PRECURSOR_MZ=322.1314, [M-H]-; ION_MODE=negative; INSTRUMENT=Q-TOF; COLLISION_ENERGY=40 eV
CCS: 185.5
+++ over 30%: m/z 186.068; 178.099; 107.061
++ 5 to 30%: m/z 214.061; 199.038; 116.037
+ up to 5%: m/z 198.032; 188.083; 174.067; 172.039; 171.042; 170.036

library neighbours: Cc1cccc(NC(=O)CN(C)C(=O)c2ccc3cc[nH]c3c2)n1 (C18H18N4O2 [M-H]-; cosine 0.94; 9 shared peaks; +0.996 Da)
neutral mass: 323.1382
candidate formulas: C17H17N5O2 (+1.4 ppm), C14H18FN5O3 (-2.1 ppm), C12H18ClN9 (+4.0 ppm), C13H25NO6S (-4.9 ppm); 36 CHNOPSFCl formulas within 10 ppm
formula: C17H17N5O2
fragments: 186.068 C10H8N3O-; 178.099 C9H12N3O-; 107.061 C6H7N2-
rdbe: 12
name: 2-[1-(1H-1,3-benzodiazol-5-yl)-N-methylformamido]-N-(5-methylpyridin-2-yl)acetamide
smiles: Cc1ccc(NC(=O)CN(C)C(=O)c2ccc3[nH]cnc3c2)nc1
